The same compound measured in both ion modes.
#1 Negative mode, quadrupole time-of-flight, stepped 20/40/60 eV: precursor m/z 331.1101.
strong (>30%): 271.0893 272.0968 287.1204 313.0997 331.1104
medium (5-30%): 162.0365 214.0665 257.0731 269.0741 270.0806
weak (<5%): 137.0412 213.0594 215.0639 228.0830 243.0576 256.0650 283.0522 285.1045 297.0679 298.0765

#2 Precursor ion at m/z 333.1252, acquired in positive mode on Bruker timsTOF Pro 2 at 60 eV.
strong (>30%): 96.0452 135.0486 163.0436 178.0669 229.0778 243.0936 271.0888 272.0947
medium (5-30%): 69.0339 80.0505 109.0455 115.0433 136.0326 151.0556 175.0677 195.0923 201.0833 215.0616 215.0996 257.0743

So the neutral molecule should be 332.1174 from 331.1101 as [M-H]-, 332.1179 from 333.1252 as [M+H]+.
{"formula": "C17H17FN2O4", "fragments": "from the [M-H]- precursor, 313.0997 C17H14FN2O3-, 287.1204 C16H16FN2O2-, 272.0968 C15H13FN2O2-, 271.0893 C15H12FN2O2-, 257.0731 C14H10FN2O2-", "smiles": "COc1ccc(C=Cc2nc(C)c(CCC(=O)O)c(=O)[nH]2)cc1F"}
